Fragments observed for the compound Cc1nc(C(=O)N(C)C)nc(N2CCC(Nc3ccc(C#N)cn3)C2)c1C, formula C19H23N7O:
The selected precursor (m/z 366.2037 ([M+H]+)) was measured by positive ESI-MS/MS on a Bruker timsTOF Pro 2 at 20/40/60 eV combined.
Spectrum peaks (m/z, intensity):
No.  Ion m/z  abundance  Ion
1  103.030  4  C6H3N2+
2  122.072  3  C6H8N3+
3  134.072  2  C7H8N3+
4  144.056  40  C8H6N3+
5  155.061  3  C10H7N2+
6  157.068  4
7  163.098  6  C8H11N4+
8  172.087  26  C10H10N3+
9  174.103  8  C10H12N3+
10  176.106  2
11  195.125  4  C9H15N4O+
12  247.156  9  C13H19N4O+
13  265.120  2  C14H13N6+
14  293.151  5  C16H17N6+
15  366.204  100  C19H24N7O+
Ion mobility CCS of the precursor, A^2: 191.8
